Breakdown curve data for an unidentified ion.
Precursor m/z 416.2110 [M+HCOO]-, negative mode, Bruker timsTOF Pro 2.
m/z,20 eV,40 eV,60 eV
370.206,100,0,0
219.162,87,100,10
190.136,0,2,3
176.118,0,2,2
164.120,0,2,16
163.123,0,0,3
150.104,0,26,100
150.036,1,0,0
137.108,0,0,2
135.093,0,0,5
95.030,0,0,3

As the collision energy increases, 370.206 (C20H25FN5O-) gives way to 150.104 (C8H12N3-) as the dominant ion.
MS2 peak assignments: 370.206 C20H25FN5O-; 150.104 C8H12N3-
Formula: C20H26FN5O
Identify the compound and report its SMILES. Cc1cc(N2CCN(C(=O)NCc3ccc(F)cc3)CC2)nc(C(C)C)n1
